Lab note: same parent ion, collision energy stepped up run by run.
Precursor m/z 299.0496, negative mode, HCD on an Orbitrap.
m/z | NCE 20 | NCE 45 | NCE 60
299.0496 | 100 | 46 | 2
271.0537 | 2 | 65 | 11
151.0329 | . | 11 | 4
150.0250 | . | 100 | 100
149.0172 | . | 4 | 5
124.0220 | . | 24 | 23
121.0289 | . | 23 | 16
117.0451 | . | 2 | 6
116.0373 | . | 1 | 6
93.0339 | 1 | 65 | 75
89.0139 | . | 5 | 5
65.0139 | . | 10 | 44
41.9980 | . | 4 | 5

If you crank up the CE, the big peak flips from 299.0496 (C15H11N2O3S-) to 150.0250 (C7H6N2S-).
Identify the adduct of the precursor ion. [M-H]-
Assign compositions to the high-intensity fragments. 271.0537 C14H11N2O2S-; 151.0329 C7H7N2S-; 150.0250 C7H6N2S-; 124.0220 C6H6NS-; 121.0289 C7H5O2-; 93.0339 C6H5O-
Elemental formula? C15H12N2O3S
Which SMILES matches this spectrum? Cc1sc(NC(=O)c2ccc3c(c2)OCO3)c(C#N)c1C
What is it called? N-(3-cyano-4,5-dimethylthiophen-2-yl)-1,3-benzodioxole-5-carboxamide
